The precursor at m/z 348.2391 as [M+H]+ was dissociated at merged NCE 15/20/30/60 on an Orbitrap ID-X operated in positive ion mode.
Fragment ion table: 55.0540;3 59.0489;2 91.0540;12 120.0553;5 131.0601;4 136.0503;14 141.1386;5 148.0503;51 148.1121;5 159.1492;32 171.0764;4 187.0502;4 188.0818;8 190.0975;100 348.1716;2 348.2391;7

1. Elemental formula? C18H29N5O2
2. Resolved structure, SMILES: C1CCCN1c1ncccc1NC(=O)N1CCN(CC(C)(C)O)CC1
